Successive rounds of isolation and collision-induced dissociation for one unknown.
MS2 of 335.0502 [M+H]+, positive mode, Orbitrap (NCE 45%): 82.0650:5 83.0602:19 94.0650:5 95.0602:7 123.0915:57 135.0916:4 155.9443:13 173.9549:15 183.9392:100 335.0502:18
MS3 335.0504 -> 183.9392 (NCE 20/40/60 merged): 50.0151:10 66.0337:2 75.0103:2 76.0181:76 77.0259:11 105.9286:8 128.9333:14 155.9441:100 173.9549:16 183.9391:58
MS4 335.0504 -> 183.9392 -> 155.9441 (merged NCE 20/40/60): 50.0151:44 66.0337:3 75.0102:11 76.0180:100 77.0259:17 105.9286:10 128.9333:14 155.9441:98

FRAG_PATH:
C14H16BrN4O+ -(C8H13N3)-> C6H3BrNO+ -(CO)-> C5H3BrN+
formula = C14H15BrN4O
smiles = Cc1nccn1CC1CN(C(=O)c2cncc(Br)c2)C1
name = 3-bromo-5-{3-[(2-methyl-1H-imidazol-1-yl)methyl]azetidine-1-carbonyl}pyridine
